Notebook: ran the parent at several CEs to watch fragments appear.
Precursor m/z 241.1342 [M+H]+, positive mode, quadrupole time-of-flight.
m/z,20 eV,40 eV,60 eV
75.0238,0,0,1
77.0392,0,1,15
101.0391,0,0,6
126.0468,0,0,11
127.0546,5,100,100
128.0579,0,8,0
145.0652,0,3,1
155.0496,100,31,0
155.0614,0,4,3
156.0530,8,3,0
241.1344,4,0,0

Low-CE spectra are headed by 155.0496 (C11H7O+); high-CE spectra are headed by 127.0546 (C10H7+).
What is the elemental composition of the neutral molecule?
C15H16N2O
Canonical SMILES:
O=C(c1ccc2ccccc2c1)N1CCNCC1
